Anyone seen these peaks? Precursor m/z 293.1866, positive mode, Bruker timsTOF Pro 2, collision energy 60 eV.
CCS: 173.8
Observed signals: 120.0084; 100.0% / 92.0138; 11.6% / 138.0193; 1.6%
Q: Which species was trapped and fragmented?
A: [M+H]+
Q: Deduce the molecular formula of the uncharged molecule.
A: C16H24N2O3
Q: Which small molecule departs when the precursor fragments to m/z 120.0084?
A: C10H23NO
Q: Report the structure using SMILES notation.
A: COC(=O)c1cc(C(=O)N2CC(C(C)C)C2C(C)C)c[nH]1
